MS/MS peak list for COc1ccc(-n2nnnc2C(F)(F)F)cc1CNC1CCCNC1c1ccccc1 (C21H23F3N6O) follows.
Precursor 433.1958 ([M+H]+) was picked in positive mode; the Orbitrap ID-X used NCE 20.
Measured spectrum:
strong (>30%): 160.1121 [C11H14N+] 229.0591
medium (5-30%): 84.0806 [C5H10N+] 177.1389 [C11H17N2+]
weak (<5%): 189.1389 [C12H17N2+]
